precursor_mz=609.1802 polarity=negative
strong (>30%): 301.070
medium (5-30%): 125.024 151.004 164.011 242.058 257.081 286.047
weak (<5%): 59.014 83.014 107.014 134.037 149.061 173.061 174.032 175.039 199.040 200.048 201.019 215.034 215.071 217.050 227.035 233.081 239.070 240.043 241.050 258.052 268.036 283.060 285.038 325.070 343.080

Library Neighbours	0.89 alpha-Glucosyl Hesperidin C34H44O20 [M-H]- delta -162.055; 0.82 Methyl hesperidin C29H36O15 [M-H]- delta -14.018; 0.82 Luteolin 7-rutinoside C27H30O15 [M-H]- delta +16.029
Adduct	[M-H]-
Formula	C28H34O15
Class	Flavonoid glycosides
Name	Neohesperidin
Smiles	COc1ccc(C2CC(=O)c3c(O)cc(OC4OC(CO)C(O)C(O)C4OC4OC(C)C(O)C(O)C4O)cc3O2)cc1O
Instrument	Orbitrap ID-X
Collision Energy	NCE 45%
